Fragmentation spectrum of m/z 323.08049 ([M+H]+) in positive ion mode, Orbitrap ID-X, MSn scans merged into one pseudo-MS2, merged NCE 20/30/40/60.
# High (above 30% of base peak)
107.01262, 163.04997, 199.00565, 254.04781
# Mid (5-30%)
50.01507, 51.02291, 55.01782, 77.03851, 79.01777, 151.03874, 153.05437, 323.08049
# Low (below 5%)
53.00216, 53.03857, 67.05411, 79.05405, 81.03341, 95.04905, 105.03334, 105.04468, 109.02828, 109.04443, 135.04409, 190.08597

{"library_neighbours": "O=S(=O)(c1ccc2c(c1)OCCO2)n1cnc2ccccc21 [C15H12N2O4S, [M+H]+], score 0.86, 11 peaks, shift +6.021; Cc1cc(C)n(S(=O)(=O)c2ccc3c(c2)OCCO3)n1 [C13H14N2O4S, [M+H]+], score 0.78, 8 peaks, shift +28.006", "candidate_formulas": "C10H18ClF3N2O2S (+0.8 ppm), C11H22ClF2O2PS (-0.8 ppm), C13H14N4O4S (-1.1 ppm), C10H12F2N4O6 (+2.2 ppm); 42 CHNOPSFCl formulas within 5 ppm", "formula": "C13H14N4O4S", "precursor_ion": "C13H15N4O4S+", "fragments": "254.04781 C11H12NO4S+, 199.00565 C8H7O4S+, 107.01262 C6H3O2+", "smiles": "C1C(n2ccnn2)CN1S(=O)(=O)c1ccc2c(c1)OCCO2"}
